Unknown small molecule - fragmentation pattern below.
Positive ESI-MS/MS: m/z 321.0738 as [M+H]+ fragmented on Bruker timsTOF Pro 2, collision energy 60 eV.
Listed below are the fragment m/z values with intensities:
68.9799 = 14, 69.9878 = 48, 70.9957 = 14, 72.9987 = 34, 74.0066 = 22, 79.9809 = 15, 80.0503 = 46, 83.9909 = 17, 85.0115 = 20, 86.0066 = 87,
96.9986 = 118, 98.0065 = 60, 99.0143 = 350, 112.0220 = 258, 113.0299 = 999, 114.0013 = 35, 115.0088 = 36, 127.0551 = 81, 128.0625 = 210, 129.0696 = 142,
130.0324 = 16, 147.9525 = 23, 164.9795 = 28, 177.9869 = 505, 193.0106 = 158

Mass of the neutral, [M+H]+ basis: 321.0738 - 1.0073 = 320.0665 Da
The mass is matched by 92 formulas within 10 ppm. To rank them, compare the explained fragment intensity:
C12H17FN2O3S2 +0.2 ppm, 100%
C15H16N2O2S2 +3.8 ppm, 100%
C10H11F3N6OS -0.6 ppm, 99%
Coverage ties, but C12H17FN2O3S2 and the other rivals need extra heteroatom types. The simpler C15H16N2O2S2 is right (+3.8 ppm; RDBE 9).
Key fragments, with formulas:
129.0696 C10H9+, loss of C5H8N2O2S2
128.0625 C10H8+, loss of C5H9N2O2S2
113.0299 C5H7NS+, loss of C10H10NO2S
112.0220 C5H6NS+, loss of C10H11NO2S
99.0143 C4H5NS+, loss of C11H12NO2S
Here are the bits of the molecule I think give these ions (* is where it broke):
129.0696 *C1CCC(*)c2ccccc21
128.0625 *C1CCC(*)c2ccccc21
113.0299 *c1cnc(CC)s1
112.0220 *c1cnc(CC)s1
Formula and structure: C15H16N2O2S2; CCc1ncc(S(=O)(=O)N2C3CCC2c2ccccc23)s1
